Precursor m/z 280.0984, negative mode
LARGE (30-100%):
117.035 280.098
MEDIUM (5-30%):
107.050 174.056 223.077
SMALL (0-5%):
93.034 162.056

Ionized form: [M-H]-
Determine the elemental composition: C17H15NO3
Q: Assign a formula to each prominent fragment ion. 174.056 C10H8NO2-, 117.035 C8H5O-, 107.050 C7H7O-, 93.034 C6H5O-
What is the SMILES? CN(Cc1cccc(O)c1)C(=O)c1cc2ccccc2o1
Instrument: Bruker timsTOF Pro 2
Which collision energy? 20/40/60 eV combined
CCS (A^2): 173.9
